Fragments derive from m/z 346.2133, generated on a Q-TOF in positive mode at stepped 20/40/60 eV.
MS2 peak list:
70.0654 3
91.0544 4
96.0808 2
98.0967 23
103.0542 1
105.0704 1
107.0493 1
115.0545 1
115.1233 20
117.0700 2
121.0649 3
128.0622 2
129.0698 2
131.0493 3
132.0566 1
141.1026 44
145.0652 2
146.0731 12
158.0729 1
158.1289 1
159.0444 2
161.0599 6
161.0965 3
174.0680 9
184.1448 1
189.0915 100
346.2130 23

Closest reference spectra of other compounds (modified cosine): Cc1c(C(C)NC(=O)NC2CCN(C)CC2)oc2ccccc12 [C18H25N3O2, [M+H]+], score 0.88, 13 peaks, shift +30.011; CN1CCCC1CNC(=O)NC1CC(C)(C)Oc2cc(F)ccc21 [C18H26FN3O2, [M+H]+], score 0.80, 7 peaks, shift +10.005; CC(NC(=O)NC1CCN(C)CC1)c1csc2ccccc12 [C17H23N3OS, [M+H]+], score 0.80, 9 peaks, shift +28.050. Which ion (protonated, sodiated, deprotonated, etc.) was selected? [M+H]+. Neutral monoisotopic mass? 345.2052. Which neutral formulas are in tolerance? C19H27N3O3 (+2.3 ppm), C9H28FN9O2S (-3.0 ppm), C16H28F5NO (-8.9 ppm); 26 CHNOPSFCl formulas within 10 ppm. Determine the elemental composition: C19H27N3O3. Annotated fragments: 189.0915 C12H13O2+; 141.1026 C7H13N2O+; 98.0967 C6H12N+. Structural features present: methoxy, tertiary amine, urea, benzene ring, piperidine, furan. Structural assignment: COc1ccc2oc(C(C)NC(=O)NC3CCN(C)CC3)c(C)c2c1.
